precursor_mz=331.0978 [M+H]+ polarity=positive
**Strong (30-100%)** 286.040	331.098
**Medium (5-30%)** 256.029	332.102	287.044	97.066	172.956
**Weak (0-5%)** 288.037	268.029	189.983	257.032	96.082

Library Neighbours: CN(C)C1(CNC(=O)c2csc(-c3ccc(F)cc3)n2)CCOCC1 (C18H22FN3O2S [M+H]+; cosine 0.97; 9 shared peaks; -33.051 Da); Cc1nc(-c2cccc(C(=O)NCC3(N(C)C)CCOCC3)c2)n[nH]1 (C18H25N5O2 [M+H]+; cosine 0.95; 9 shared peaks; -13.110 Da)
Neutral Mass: 330.0902
Formula: C15H20Cl2N2O2
Precursor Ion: C15H21Cl2N2O2+
Fragments: 286.040 C13H14Cl2NO2+; 256.029 C12H12Cl2NO+; 97.066 C6H9O+
Rdbe: 6
Smiles: CN(C)C1(CNC(=O)c2ccc(Cl)c(Cl)c2)CCOCC1
Instrument: Bruker timsTOF Pro 2
Collision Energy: 20 eV
Ccs: 178.2
